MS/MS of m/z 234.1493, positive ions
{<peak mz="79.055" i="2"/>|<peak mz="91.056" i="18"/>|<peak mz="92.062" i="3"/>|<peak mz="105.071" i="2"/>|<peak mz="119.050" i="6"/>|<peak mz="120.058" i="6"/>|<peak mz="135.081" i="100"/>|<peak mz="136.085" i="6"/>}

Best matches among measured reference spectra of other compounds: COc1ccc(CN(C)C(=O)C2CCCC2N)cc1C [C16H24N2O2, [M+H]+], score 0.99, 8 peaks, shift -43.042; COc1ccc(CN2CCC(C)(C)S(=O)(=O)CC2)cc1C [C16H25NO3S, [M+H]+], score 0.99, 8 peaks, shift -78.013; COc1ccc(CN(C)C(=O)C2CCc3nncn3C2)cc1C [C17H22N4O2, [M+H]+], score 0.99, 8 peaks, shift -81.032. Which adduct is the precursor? [M+H-NH3]+. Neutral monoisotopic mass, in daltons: 250.1681. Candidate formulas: C14H22N2O2 (+1.8 ppm), C11H23FN2O3 (-2.8 ppm), C12H27O3P (-4.8 ppm), C9H23ClN6 (+5.2 ppm), C7H19FN8O (+7.9 ppm); 7 CHNOPSFCl formulas within 10 ppm. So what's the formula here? C14H22N2O2. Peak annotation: 135.081 C9H11O+, 120.058 C8H8O+, 91.056 C7H7+. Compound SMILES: C(CCN)C(=O)N(C)Cc1ccc(OC)c(C)c1. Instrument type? Bruker timsTOF Pro 2. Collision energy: 40 eV.
